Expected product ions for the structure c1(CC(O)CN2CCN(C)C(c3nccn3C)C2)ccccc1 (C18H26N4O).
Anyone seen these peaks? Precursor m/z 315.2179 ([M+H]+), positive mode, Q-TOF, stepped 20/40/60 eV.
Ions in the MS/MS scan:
|质荷比|相对强度 (%)|
|---:|---:|
|70.0649|9|
|83.0601|14|
|91.0544|4|
|97.0761|16|
|98.0839|66|
|113.1074|7|
|117.0702|4|
|124.0996|7|
|190.1229|4|
|218.1415|5|
|233.1654|100|
|315.2186|36|
